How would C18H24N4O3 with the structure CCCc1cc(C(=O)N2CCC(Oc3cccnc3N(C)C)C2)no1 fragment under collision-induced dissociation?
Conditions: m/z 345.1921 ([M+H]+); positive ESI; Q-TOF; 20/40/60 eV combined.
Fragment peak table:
high (>30%): 139.0874,345.1928 | mid (5-30%): 96.0449,124.0639,138.0564 | low (<5%): 137.0715,207.1143
CCS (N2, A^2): 179.7
